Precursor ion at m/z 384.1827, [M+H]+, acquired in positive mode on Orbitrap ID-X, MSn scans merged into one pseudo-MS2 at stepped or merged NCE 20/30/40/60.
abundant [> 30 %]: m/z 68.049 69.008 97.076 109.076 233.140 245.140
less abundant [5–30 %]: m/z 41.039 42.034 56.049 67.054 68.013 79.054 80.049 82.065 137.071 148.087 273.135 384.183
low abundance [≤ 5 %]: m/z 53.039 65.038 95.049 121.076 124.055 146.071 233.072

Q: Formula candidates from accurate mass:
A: C20H30FNOS2 (+0.4 ppm), C17H26ClF4N3 (+0.7 ppm), C20H22FN5O2 (-0.9 ppm), C12H24ClF2N9O (-1.6 ppm), C23H29NS2 (+3.3 ppm); 33 CHNOPSFCl formulas within 5 ppm
Q: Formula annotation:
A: C20H22FN5O2
Q: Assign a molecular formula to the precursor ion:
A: C20H23FN5O2+
Q: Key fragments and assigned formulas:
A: 245.140 C13H17N4O+; 233.140 C12H17N4O+; 137.071 C7H9N2O+; 109.076 C6H9N2+; 97.076 C5H9N2+
Q: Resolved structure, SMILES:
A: CCCc1cc(=O)n(CC(=O)Nc2cccc(F)c2)c(-n2nc(C)cc2C)n1
